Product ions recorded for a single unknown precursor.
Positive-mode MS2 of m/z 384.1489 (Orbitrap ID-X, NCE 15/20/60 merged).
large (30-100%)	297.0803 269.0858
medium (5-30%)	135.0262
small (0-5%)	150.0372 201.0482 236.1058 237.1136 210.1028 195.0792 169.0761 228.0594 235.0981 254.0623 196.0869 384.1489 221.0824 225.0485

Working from [M+H]+: M = 384.1489 - 1.0073 = 383.1416 Da.
Accurate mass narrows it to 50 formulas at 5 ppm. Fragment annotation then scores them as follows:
C19H21N5O2S +0.1 ppm, 100%
C10H23FN9O2PS -0.2 ppm, 100%
C11H25N7O4S2 +1.8 ppm, 91%
Coverage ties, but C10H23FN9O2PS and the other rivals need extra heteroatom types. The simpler C19H21N5O2S is right (+0.1 ppm; RDBE 12).
The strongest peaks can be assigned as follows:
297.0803 C15H13N4OS+, loss of morpholine (C4H9NO)
269.0858 C14H13N4S+, loss of C5H9NO2
Proposed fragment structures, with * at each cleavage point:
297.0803 *C(=O)CSc1nnc(C)c2cnn(-c3ccc(C)cc3)c12
269.0858 *CSc1nnc(C)c2cnn(-c3ccc(C)cc3)c12
The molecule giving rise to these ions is Cc1ccc(-n2ncc3c(C)nnc(SCC(=O)N4CCOCC4)c32)cc1 (C19H21N5O2S).
